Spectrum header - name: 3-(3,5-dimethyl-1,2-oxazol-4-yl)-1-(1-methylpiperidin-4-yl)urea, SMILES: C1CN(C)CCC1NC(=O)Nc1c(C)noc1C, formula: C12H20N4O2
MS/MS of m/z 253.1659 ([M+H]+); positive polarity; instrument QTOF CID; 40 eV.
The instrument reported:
{"peaks": [[98.097,100,"C6H12N+"],[70.066,24,"C4H8N+"],[141.103,8,"C7H13N2O+"],[96.082,7,"C6H10N+"],[83.074,2,"C5H9N+"]]}
Ion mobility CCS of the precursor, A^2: 159.3
